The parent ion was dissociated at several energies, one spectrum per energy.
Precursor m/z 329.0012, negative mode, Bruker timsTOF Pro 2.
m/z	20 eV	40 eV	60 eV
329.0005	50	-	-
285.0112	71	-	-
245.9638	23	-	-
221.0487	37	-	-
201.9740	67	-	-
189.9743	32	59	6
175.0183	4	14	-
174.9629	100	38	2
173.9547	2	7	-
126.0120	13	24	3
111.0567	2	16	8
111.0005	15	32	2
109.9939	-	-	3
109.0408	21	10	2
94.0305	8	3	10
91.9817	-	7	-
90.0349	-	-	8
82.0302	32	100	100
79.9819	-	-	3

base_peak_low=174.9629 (C6H4ClO2S-); base_peak_high=82.0302 (C4H4NO-)
Identify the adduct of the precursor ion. [M-H]-
Fragmentation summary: 285.0112 C11H10ClN2O3S-; 245.9638 C8H5ClNO4S-; 201.9740 C7H5ClNO2S-; 189.9743 C6H5ClNO2S-; 175.0183 C5H7N2O3S-; 174.9629 C6H4ClO2S-; 111.0567 C5H7N2O-; 111.0005 C6H4Cl-
Which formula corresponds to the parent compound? C12H11ClN2O5S
Give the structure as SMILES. N(Cc1cc(C)on1)S(=O)(=O)c1cc(Cl)cc(C(=O)O)c1
